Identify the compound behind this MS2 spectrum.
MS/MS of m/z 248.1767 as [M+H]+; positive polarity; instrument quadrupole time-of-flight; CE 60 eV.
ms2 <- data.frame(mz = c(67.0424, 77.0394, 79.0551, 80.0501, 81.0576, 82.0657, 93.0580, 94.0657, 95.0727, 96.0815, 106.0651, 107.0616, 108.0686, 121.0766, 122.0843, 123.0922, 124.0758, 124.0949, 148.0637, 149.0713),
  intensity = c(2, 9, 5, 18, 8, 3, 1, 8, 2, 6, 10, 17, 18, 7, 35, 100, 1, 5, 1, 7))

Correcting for [M+H]+, the parent compound comes out at 248.1767 - 1.0073 = 247.1694 Da.
10 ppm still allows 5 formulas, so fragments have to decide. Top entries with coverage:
C11H22FN3O2 -0.7 ppm, 13%
C12H26NO2P -2.8 ppm, 12%
C14H21N3O +3.9 ppm, 85%
C11H25N3OS -9.7 ppm, 7%
Note: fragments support C14H21N3O best. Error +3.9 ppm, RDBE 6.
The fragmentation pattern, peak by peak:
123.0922 C7H11N2+, loss of C7H11NO
122.0843 C7H10N2+, loss of C7H12NO
108.0686 C6H8N2+, loss of C8H14NO
107.0616 C6H7N2+, loss of C8H15NO
106.0651 C7H8N+, loss of C7H14N2O
94.0657 C6H8N+, loss of C8H14N2O
81.0576 C5H7N+, loss of C9H15N2O
80.0501 C5H6N+, loss of C9H16N2O
77.0394 C6H5+, loss of C8H17N3O
Q: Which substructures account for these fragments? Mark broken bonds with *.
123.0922 *Nc1c(C)cncc1C
122.0843 *Nc1c(C)cncc1C
106.0651 *c1c(C)cncc1C
81.0576 *CC1(CN*)CC1
The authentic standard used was 1-(3,5-dimethylpyridin-4-yl)-3-[(1-ethylcyclopropyl)methyl]urea, C14H21N3O, SMILES CCC1(CNC(=O)Nc2c(C)cncc2C)CC1.
